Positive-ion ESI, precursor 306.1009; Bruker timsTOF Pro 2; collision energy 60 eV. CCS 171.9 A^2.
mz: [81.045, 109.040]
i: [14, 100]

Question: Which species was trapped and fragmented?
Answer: [M+H]+
Question: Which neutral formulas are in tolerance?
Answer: C10H19ClF3N3S (-1.3 ppm), C15H16ClN3O2 (+1.7 ppm), C10H21F2NO3S2 (+1.7 ppm); 50 CHNOPSFCl formulas within 10 ppm
Question: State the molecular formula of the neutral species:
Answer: C15H16ClN3O2
Question: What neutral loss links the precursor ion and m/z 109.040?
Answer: C10H12ClNO
Question: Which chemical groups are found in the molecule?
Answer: amide; benzene ring; imidazole; aryl chloride
Question: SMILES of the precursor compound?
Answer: CCC1CN(C(=O)c2cn(C)cn2)c2cccc(Cl)c2O1
Question: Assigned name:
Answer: 8-chloro-2-ethyl-4-(1-methyl-1H-imidazole-4-carbonyl)-3,4-dihydro-2H-1,4-benzoxazine
